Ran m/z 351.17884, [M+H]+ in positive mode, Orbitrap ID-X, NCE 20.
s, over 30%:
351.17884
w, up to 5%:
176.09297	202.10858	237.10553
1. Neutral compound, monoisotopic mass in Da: 350.1716
2. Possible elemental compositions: C16H18N10 (-0.1 ppm), C14H26F4O5 (-0.2 ppm), C13H27N4O5P (-1.0 ppm), C15H28ClFN4S (+2.4 ppm); 21 CHNOPSFCl formulas within 5 ppm
3. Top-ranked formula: C16H18N10
4. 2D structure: Cc1nnc2ccc(N3CCN(c4ncnc5c4ncn5C)CC3)nn12
5. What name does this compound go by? 9-methyl-6-(4-{3-methyl-[1,2,4]triazolo[4,3-b]pyridazin-6-yl}piperazin-1-yl)-9H-purine
